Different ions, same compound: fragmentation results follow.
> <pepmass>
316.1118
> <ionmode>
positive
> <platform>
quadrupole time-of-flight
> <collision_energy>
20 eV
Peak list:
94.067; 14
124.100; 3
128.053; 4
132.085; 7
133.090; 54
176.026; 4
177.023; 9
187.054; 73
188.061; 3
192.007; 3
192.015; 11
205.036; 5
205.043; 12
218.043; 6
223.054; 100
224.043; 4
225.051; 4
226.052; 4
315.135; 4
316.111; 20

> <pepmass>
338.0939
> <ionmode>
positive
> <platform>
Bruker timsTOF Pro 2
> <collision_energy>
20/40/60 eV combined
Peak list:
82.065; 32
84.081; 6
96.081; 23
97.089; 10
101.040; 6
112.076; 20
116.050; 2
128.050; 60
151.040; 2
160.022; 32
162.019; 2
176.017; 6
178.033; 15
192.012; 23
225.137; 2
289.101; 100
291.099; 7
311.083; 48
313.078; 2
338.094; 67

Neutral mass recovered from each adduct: 315.1045 from 316.1118 as [M+H]+, 315.1047 from 338.0939 as [M+Na]+.
formula	C16H17N3O2S
fragments	from the [M+Na]+ precursor, 311.083 C15H16N2NaO2S+; 289.101 C15H17N2O2S+; 192.012 C9H6NO2S+; 96.081 C6H10N+; 82.065 C5H8N+
smiles	CN(C(C)(C#N)C1CC1)S(=O)(=O)c1cccc2cccnc12
